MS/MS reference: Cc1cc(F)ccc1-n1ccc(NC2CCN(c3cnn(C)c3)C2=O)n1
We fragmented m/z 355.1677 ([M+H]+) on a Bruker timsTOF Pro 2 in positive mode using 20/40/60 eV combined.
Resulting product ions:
big peaks (above 30% of base peak) | 355.1685, 218.1091, 110.0716
mid-size peaks (5-30%) | 175.0669, 164.0819, 148.0561, 136.0873, 136.0530
small peaks (below 5%) | 192.0932, 191.0882, 173.0512, 151.0672, 135.0485, 108.0561, 95.0608, 83.0609
CCS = 186.6
